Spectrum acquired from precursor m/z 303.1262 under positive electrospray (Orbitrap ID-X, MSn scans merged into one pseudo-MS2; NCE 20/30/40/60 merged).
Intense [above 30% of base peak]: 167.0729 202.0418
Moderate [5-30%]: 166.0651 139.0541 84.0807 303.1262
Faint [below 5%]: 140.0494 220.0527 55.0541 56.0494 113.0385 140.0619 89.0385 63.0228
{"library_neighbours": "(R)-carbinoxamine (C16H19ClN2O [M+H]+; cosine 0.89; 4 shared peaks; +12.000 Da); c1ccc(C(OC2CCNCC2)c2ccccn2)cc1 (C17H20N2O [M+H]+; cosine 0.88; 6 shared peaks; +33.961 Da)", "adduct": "[M+H]+", "candidate_formulas": "C14H22O5S (+0.4 ppm), C17H19ClN2O (+1.1 ppm), C8H15FN10S (+1.1 ppm), C12H24F2O2S2 (+1.1 ppm); 22 CHNOPSFCl formulas within 5 ppm", "formula": "C17H19ClN2O", "fragments": "202.0418 C12H9ClN+; 167.0729 C12H9N+; 166.0651 C12H8N+", "diagnostic_ions": "84.0807 = tetrahydropyridinium (piperidine type)", "smiles": "Clc1ccc(C(OC2CCNCC2)c2ccccn2)cc1"}
